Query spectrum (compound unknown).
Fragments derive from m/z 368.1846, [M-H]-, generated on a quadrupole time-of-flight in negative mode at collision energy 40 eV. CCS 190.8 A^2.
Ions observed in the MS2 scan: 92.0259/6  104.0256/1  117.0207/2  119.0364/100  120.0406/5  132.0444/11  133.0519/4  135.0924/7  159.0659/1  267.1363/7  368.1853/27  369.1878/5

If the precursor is [M-H]-, then M = 368.1846 + 1.0073 = 369.1919 Da.
Got 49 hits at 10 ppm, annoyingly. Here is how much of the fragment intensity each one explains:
C18H23N7O2 +1.5 ppm, 97%
C16H28N5O3P -3.0 ppm, 97%
C17H27N3O6 +5.1 ppm, 97%
Both C18H23N7O2 and C17H27N3O6 account for the product ions equally. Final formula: C18H23N7O2 (+1.5 ppm, RDBE 11).
Annotated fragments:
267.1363 C14H15N6-, loss of C4H7NO2
135.0924 C8H11N2-, loss of C10H11N5O2
133.0519 C6H5N4-, loss of C12H17N3O2
119.0364 C5H3N4-, loss of C13H19N3O2
92.0259 C4H2N3-, loss of C14H20N4O2
Bond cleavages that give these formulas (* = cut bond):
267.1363 *CC(CNc1cnc(C#N)cn1)C(*)c1cnn(C)c1C
133.0519 *CNc1cnc(C#N)cn1
119.0364 *Nc1cnc(C#N)cn1
92.0259 *Nc1cnc(*)cn1
Solution: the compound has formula C18H23N7O2 and SMILES N#Cc1cnc(NCC2CC(=O)N(CCOC)C2c2cnn(C)c2C)cn1.
